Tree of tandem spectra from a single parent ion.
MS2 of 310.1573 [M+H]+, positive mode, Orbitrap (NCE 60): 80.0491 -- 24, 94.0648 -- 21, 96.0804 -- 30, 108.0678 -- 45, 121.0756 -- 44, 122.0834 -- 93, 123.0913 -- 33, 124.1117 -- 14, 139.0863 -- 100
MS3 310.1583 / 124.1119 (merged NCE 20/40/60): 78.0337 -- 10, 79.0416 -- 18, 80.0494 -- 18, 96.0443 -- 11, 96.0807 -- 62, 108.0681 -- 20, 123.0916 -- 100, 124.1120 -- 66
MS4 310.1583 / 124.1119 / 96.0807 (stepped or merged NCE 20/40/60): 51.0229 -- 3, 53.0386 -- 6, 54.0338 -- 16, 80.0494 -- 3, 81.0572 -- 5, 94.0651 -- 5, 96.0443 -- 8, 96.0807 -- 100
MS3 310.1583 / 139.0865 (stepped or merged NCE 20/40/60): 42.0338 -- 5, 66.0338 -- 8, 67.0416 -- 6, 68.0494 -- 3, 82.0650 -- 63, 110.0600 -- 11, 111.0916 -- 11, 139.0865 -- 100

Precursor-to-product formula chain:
C15H24N3O2S+, minus C7H10N2O2S gives C8H14N+, minus C2H4 gives C6H10N+
Determine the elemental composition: C15H23N3O2S. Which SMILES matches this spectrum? CN(C)c1ccc(S(=O)(=O)N2CCCC2C2CCC2)cn1. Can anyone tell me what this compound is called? 5-[(2-cyclobutylpyrrolidin-1-yl)sulfonyl]-N,N-dimethylpyridin-2-amine.
